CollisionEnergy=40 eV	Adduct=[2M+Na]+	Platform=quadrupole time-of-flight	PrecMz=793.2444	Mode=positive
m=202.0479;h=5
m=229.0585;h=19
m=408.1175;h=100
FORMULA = C19H19N3O6
SMILES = COc1ccc(-c2nonc2NC(=O)COc2ccc(OC)cc2)cc1OC
NAME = N-[4-(3,4-dimethoxyphenyl)-1,2,5-oxadiazol-3-yl]-2-(4-methoxyphenoxy)acetamide
